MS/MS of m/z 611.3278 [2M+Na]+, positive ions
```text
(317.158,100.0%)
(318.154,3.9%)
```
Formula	C14H22N4O3
Instrument	Bruker timsTOF Pro 2
Collision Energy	20 eV
Ccs	237.8
